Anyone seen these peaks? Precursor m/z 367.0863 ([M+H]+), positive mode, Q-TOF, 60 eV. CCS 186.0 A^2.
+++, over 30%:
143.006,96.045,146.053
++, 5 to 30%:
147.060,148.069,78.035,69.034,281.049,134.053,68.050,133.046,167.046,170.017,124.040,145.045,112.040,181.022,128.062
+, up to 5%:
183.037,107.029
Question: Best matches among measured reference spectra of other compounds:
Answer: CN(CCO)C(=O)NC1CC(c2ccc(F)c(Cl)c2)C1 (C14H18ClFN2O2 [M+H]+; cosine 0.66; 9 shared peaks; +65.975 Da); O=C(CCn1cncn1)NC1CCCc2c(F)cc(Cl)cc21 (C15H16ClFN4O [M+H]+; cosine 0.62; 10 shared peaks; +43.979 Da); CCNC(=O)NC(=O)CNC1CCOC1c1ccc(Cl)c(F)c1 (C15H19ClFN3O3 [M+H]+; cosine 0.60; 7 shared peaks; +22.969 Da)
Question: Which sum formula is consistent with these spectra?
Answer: C17H16ClFN2O4
Question: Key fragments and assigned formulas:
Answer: 281.049 C13H11ClFN2O2+, 148.069 C10H9F+, 147.060 C10H8F+, 146.053 C10H7F+, 143.006 C7H5ClF+, 134.053 C9H7F+, 96.045 C5H6NO+, 69.034 C4H5O+
Question: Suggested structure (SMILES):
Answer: O=C1NC(=O)C2CN(C(=O)C3CCOC3c3ccc(Cl)c(F)c3)CC12
